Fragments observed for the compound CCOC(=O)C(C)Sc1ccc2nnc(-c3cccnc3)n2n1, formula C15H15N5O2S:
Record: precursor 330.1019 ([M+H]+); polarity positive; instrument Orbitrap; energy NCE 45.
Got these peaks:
105.0449 ... 35
123.0140 ... 19
169.0641 ... 29
198.0784 ... 29
229.0431 ... 100
256.0666 ... 49
